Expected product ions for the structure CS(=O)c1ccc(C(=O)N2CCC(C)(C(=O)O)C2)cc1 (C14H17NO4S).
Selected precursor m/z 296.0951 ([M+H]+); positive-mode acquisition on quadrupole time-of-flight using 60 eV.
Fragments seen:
68.980 : 5, 69.988 : 6, 76.031 : 26, 92.026 : 67, 94.995 : 15, 96.003 : 46, 104.026 : 99, 111.027 : 4, 120.021 : 21, 121.029 : 50, 123.999 : 100, 151.994 : 61
